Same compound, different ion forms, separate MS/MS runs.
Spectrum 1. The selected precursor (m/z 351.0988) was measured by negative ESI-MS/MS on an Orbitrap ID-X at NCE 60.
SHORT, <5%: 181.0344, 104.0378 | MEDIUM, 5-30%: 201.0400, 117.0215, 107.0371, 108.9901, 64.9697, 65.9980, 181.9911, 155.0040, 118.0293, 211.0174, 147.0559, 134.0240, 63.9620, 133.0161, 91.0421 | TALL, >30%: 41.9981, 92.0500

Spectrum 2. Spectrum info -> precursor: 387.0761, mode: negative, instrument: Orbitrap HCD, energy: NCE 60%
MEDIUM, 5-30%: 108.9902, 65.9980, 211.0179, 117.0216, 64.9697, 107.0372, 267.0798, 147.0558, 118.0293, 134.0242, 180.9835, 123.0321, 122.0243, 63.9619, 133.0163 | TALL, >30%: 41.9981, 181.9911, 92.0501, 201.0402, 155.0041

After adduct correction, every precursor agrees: 352.1061 from 351.0988 as [M-H]-; 352.1067 from 387.0761 as [M+Cl]-.
Formula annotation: C14H19F3N2O3S
MS2 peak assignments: from the [M+Cl]- precursor, 181.9911 C7H4NO3S-, 108.9902 C3F3O-, 92.0501 C6H6N-, 64.9697 HO2S-, 41.9981 CNO-
Which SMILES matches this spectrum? CCCCN(C)S(=O)(=O)c1ccc(NC(=O)CC(F)(F)F)cc1
